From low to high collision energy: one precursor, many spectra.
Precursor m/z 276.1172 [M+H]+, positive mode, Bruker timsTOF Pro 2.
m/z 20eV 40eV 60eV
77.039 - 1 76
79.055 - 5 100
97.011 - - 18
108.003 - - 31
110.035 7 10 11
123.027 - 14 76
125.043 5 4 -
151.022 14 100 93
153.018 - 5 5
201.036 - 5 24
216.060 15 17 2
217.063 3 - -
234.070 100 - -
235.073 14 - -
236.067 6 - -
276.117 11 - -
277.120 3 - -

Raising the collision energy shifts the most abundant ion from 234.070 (C11H12N3OS+) to 79.055 (C6H7+).
{"formula": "C14H17N3OS", "smiles": "CSc1ccc(C(=O)Nc2ccnn2C(C)C)cc1"}
